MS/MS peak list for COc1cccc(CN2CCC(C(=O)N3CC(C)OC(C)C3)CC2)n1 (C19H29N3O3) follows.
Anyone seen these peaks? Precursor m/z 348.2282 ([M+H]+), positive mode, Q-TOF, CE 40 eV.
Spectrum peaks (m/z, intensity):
- 30-100%: 122.061	233.129
- 5-30%: 110.061	124.077	151.087	203.118	205.134	210.149	215.119	239.176	348.229
- 0-5%: 96.082
